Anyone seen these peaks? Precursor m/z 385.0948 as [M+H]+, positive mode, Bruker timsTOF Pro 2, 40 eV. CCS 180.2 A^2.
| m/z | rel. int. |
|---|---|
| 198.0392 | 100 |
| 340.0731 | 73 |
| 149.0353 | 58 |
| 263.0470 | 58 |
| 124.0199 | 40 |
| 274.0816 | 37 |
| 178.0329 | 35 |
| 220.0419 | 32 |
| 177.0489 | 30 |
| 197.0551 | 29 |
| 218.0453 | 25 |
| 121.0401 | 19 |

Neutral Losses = CH3NO (formamide (or NH3 + CO)) to 340.0731
Formula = C16H15F3N4O2S
Smiles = NC(=O)c1ccc(C(=O)N2CCCC(c3nc(C(F)(F)F)cs3)C2)cn1
